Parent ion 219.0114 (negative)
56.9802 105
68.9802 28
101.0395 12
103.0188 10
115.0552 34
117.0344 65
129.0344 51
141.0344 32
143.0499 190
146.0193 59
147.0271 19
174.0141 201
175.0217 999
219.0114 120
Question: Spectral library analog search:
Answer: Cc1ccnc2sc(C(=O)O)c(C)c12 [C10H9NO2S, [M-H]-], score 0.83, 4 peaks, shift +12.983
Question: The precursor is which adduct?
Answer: [M-H]-
Question: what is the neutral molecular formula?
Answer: C11H8O3S
Question: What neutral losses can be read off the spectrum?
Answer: CO2 (carbon dioxide) to 175.0217
Question: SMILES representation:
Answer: O=C(O)c1ccc(-c2ccc(O)cc2)s1
Question: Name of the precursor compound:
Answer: 5-(4-Hydroxyphenyl)thiophene-2-carboxylic Acid
Question: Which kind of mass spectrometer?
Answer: Orbitrap ID-X, MSn scans merged into one pseudo-MS2
Question: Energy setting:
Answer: merged NCE 20/30/40/60
